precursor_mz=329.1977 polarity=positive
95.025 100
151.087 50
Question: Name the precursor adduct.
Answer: [M+H]+
Question: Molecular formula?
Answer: C18H24N4O2
Question: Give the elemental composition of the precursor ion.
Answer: C18H25N4O2+
Question: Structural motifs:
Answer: amide, phenol, aniline nitrogen, benzene ring, piperazine, pyrazole
Question: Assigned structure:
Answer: CC(C)Cn1cc(C(=O)N2CCN(c3ccc(O)cc3)CC2)cn1
Question: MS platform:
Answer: Bruker timsTOF Pro 2
Question: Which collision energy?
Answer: 40 eV
Question: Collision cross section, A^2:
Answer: 190.4
